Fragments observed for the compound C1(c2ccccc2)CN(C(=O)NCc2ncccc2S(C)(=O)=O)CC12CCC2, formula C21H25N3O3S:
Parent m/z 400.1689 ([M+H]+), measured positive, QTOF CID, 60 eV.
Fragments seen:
strong (>30%): 170.0283 91.0553 129.0708
medium (5-30%): 128.0589 108.0453 115.0552 213.0336 80.0506 117.0709
weak (<5%): 95.0503 143.0858 141.0710 157.1019 127.0553 77.0403 142.0784 79.0427 110.0069 132.0452 138.0012
